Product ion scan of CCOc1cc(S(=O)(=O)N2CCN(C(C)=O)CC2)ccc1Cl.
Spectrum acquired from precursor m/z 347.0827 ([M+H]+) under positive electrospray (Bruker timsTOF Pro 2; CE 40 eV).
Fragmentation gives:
large (> 30 %): 85.076 [C4H9N2+], 155.026 [C8H8ClO+], 86.084 [C4H10N2+]. medium (5–30 %): 142.990, 91.054 [C7H7+], 218.988 [C8H8ClO3S+], 305.071 [C12H18ClN2O3S+], 126.995 [C6H4ClO+], 98.999 [C5H4Cl+], 190.957 [C6H4ClO3S+], 149.038 [C4H9N2O2S+], 183.032, 171.021.
